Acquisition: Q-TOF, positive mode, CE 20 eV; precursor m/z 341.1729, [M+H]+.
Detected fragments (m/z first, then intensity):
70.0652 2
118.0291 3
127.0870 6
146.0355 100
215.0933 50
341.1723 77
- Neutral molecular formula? C17H20N6O2
- Report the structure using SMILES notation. Cn1nc(C)c(C2CCCN2C(=O)c2ccc3[nH]nnc3c2)c1OC
- Compound: 5-[2-(5-methoxy-1,3-dimethyl-1H-pyrazol-4-yl)pyrrolidine-1-carbonyl]-1H-1,2,3-benzotriazole
